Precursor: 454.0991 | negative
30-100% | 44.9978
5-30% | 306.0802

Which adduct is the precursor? [M+HCOO]-. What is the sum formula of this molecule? C19H18ClF2N3O3. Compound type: Quinolines and derivatives / Quinoline carboxylic acids. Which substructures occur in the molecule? carboxylic acid, primary amine, aniline nitrogen, benzene ring, pyridine, pyrrolidine, aryl fluoride. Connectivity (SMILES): NC1CN(c2c(F)cc3c(=O)c(C(=O)O)cn(C4CC4F)c3c2Cl)CC12CC2. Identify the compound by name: Sitafloxacin. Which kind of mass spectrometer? Orbitrap ID-X. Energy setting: 60% (normalized).
